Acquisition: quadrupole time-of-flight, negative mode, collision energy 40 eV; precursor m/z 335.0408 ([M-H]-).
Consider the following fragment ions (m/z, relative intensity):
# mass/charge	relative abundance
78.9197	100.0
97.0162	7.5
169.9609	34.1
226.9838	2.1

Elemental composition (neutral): C15H17BrN2O2
Assign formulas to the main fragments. 169.9609 C6H5BrN-; 97.0162 C4H3NO2-; 78.9197 Br-
From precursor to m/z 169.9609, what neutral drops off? C9H11NO2
Which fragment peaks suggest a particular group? 78.9197 = bromide
SMILES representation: O=C(CC1C=CCC1)NCC(=O)Nc1ccccc1Br
